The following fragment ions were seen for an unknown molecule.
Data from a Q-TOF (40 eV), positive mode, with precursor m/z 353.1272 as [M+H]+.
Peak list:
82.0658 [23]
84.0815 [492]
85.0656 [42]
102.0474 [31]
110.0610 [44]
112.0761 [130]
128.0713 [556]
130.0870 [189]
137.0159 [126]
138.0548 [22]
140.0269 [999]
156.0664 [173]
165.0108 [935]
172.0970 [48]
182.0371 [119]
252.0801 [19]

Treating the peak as [M+H]+ leaves a neutral of 353.1272 - 1.0073 = 352.1199 Da.
Elemental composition C17H21ClN2O4 (+2.7 ppm, RDBE 8), picked from 87 formulas within 10 ppm.
Main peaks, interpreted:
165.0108 C9H6ClO+, loss of C8H16N2O3
156.0664 C7H10NO3+, loss of C10H12ClNO
140.0269 C7H7ClN+, loss of C10H15NO4
130.0870 C6H12NO2+, loss of C11H10ClNO2
128.0713 C6H10NO2+, loss of C11H12ClNO2
112.0761 C6H10NO+, loss of C11H12ClNO3
84.0815 C5H10N+, loss of C12H12ClNO4
Substructures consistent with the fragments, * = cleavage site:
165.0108 *C(=O)CC(*)c1ccc(Cl)cc1
156.0664 *C(=O)N1CCC(C)(C(=O)O)C1
140.0269 *NC(*)c1ccc(Cl)cc1
130.0870 *N1CCC(C)(C(=O)O)C1
ID: CC(=O)NC(CC(=O)N1CCC(C)(C(=O)O)C1)c1ccc(Cl)cc1  FORMULA: C17H21ClN2O4
